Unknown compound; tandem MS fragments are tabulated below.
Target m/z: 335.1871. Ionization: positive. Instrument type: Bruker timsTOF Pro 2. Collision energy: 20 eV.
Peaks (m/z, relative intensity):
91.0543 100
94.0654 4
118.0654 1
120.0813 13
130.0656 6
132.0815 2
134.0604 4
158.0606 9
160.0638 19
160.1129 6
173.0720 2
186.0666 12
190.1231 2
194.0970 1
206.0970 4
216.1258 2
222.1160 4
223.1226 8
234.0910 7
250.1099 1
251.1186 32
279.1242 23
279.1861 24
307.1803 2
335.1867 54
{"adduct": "[M+H]+", "formula": "C20H22N4O", "smiles": "CC(C)(C)c1ccc(NC(=O)c2cn(Cc3ccccc3)nn2)cc1", "name": "1-benzyl-N-(4-tert-butylphenyl)-1H-1,2,3-triazole-4-carboxamide"}
